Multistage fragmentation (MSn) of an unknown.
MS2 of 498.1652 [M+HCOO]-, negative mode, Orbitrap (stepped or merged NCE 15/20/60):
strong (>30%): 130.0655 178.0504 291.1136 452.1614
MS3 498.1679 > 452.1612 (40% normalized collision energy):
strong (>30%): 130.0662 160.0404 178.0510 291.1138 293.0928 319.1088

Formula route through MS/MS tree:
C28H24N3O6- -(CH2O2)-> C27H22N3O4-
Formula	C27H23N3O4
Smiles	Cc1ccccc1NC(=O)C1CCc2ccccc2N1C(=O)c1ccc2c(c1)C(=O)N(C)C2=O
